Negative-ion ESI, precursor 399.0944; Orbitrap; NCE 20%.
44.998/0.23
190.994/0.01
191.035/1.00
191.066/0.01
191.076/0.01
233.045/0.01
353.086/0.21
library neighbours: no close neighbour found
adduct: [M+HCOO]-
neutral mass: 354.0951
candidate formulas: C9H15F5N4O5 (-0.2 ppm), C17H14N4O5 (-0.6 ppm), C11H15N8O4P (+2.3 ppm), C16H18O9 (+3.1 ppm); 54 CHNOPSFCl formulas within 5 ppm
formula: C16H18O9
smiles: Cc1cc(=O)c2c(O)cc(OC3OC(CO)C(O)C(O)C3O)cc2o1
name: Undulatoside A
reported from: Sinoadina racemosa, Pancratium biflorum, among others
